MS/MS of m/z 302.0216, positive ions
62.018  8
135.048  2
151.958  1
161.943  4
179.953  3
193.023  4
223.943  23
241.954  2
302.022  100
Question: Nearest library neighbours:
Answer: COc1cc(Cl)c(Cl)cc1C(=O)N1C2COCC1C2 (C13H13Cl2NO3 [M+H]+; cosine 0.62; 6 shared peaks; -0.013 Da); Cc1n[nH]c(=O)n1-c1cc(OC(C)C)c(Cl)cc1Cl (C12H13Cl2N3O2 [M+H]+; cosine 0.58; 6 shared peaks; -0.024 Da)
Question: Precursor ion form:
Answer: [M+H]+
Question: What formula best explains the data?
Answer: C14H8FN3S2
Question: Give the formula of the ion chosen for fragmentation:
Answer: C14H9FN3S2+
Question: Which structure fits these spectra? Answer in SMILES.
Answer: c1(-c2cccs2)nn2cc(-c3ccc(F)cc3)nc2s1
Question: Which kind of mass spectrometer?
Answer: Orbitrap ID-X
Question: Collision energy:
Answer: NCE 20%
